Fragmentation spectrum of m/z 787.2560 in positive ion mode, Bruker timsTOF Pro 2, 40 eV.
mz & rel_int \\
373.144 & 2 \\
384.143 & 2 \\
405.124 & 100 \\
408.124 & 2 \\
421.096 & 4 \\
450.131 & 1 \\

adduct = [2M+Na]+
formula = C21H22N2O3S
